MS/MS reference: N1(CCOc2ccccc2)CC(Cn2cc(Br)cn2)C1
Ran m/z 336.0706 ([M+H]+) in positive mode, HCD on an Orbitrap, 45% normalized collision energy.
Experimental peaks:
Large: m/z 56.049	121.065	150.091
Medium: m/z 44.050	57.057	82.065	91.054	93.070	105.070	107.049	119.049	133.065	184.971	198.987	201.002	336.071
